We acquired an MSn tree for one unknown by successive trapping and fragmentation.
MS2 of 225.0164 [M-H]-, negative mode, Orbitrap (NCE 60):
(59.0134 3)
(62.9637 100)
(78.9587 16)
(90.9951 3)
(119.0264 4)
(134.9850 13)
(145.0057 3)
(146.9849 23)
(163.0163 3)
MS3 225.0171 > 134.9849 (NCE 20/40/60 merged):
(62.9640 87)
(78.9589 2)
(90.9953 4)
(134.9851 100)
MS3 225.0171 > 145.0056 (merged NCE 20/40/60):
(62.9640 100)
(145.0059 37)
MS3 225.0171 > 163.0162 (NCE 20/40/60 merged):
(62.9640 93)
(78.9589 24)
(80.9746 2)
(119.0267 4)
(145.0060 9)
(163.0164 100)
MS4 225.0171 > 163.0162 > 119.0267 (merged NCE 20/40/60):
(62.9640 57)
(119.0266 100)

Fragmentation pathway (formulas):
C6H10O7P- -(C3H6O3)-> C3H4O4P-
C6H10O7P- -(CH4O4)-> C5H6O3P-
C6H10O7P- -(CH2O3)-> C5H8O4P- -(CO2)-> C4H8O2P-
formula	C6H11O7P
class	Carboxylic acids and derivatives / Dicarboxylic acids and derivatives
smiles	O=C(O)CCC(CP(=O)(O)O)C(=O)O
